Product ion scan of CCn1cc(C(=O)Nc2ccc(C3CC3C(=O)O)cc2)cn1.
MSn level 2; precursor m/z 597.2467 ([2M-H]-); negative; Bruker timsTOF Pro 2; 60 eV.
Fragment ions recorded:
94.030 3 (C5H4NO-); 95.062 18 (C5H7N2-); 132.082 14 (C9H10N-);
202.051 4 (C11H8NO3-); 225.091 8; 226.098 25 (C13H12N3O-);
227.120 8 (C14H15N2O-); 228.115 14 (C13H14N3O-); 252.114 10 (C15H14N3O-);
254.131 94 (C15H16N3O-); 298.120 100 (C16H16N3O3-)
Collision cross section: 241.2
